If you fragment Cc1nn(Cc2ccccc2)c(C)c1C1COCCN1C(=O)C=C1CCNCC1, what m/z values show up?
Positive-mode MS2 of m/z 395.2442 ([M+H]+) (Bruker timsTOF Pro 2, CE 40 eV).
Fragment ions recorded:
strong (>30%): 91.054 124.076 150.091 180.103
medium (5-30%): 86.060 95.050 96.081 112.041 120.082 122.060 138.090 152.105 187.124 209.128 229.132
weak (<5%): 98.061
